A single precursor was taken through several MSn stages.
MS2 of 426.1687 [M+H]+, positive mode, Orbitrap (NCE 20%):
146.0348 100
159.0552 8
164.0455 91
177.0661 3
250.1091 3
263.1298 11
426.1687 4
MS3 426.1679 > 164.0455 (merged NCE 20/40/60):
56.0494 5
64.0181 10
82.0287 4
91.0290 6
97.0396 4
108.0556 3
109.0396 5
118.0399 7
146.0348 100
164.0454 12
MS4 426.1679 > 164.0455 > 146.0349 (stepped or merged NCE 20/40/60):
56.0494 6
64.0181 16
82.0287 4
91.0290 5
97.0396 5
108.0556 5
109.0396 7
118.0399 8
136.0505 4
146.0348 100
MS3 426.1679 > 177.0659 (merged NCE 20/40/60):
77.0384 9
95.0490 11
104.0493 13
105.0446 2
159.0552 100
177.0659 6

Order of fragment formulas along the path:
C23H20N7O2+ -(C14H11N5)-> C9H9N2O2+
Identify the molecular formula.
C23H19N7O2
Predicted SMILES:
Cc1cc(NC(=O)c2nn(C)c3ccccc23)ccc1NC(=O)c1cnn2cccnc12
